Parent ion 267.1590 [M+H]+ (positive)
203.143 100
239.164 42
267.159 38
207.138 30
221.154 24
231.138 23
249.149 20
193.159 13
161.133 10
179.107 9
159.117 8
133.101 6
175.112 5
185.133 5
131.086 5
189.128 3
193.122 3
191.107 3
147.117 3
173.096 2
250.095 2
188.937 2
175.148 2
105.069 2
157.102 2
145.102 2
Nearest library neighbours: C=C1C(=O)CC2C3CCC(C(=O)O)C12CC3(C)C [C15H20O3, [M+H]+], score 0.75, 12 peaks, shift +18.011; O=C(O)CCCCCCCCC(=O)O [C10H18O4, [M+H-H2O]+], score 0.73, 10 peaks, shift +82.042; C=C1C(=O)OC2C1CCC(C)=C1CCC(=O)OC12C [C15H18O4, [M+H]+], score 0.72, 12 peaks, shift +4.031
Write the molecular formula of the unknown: C15H22O4
From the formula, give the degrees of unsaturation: 5
Predicted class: Organoheterocyclic compounds > Dioxolopyrans
Where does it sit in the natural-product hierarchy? Terpenoids; Sesquiterpenoids
Structural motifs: lactone
Putative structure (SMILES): CC1CCC2C(C)C(=O)OC3OC4(C)CCC1C32O4
What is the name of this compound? Deoxyartemisinin
Documented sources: Artemisia annua, Artemisia carvifolia and others
MS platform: Orbitrap ID-X
Which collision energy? NCE 15%
